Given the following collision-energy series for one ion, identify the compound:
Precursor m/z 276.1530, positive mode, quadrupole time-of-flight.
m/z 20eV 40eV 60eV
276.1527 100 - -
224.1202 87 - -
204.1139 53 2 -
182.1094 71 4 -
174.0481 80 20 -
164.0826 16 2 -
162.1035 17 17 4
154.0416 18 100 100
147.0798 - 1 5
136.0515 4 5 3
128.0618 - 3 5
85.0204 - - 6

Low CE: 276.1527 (C12H20F2N3O2+) most intense. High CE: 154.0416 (C6H5FN3O+) most intense.
Adduct	[M+H]+
Formula	C12H19F2N3O2
Name	N-[3-(difluoromethyl)-5-methyl-1H-pyrazol-4-yl]-2-methoxy-3-methylpentanamide
Smiles	C(=O)(Nc1c(C(F)F)n[nH]c1C)C(OC)C(C)CC
